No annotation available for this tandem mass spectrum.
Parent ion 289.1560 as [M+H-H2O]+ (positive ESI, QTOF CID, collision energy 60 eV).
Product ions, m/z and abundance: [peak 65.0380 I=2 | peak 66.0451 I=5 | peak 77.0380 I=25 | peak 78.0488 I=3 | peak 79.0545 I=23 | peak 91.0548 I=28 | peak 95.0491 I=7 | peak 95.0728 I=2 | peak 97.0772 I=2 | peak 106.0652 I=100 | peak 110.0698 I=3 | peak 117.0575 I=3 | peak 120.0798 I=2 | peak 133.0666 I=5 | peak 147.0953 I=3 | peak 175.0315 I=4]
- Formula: C16H22N2O4
- Substructure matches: carboxylic acid; amide; pyridine
- Identify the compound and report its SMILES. CCc1ccnc(C(=O)NCC(C(=O)O)C2CCOCC2)c1
- Structure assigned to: 3-[(4-ethylpyridin-2-yl)formamido]-2-(oxan-4-yl)propanoic acid
